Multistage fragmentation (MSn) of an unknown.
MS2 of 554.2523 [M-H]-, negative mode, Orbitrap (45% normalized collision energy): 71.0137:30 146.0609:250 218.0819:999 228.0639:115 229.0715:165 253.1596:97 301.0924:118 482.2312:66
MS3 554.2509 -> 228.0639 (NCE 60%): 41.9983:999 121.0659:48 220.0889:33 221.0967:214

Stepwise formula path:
C32H35F3NO4- -(C21H26O3)-> C11H9F3NO-
1. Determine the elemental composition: C32H36F3NO4
2. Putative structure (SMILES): Cc1cc(OC(CCC(F)(F)F)c2ccc(C(=O)NCCC(=O)O)cc2)cc(C)c1-c1ccc(C(C)(C)C)cc1
3. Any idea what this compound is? Adomeglivant
